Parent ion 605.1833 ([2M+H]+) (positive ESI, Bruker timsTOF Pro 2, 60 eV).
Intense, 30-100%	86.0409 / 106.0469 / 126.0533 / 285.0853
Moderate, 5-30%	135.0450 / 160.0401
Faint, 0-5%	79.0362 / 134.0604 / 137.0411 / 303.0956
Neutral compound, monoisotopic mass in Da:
302.0878
Give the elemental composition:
C13H13F3N2O3
Precursor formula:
C26H27F6N4O6+
Give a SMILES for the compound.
O=C(NCc1cccc(C(=O)O)c1)NC1CC1C(F)(F)F
